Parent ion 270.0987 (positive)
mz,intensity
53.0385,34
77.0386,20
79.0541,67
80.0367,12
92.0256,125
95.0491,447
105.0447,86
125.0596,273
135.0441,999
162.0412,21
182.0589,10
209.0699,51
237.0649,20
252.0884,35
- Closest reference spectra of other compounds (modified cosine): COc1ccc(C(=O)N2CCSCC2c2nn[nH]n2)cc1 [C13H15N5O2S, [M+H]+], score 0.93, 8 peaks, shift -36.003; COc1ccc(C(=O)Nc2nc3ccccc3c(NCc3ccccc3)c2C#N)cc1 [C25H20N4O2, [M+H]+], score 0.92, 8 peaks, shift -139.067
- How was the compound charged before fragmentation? [M+H]+
- Composition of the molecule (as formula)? C13H11N5O2
- Rings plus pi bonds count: 11
- Which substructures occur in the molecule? amide, methoxy, benzene ring, pyrimidine
- Which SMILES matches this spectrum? COc1ccc(C(=O)Nc2nc3ncccn3n2)cc1
- Record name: 4-methoxy-N-{[1,2,4]triazolo[1,5-a]pyrimidin-2-yl}benzamide
- Instrument: Orbitrap ID-X
- Energy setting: NCE 60%
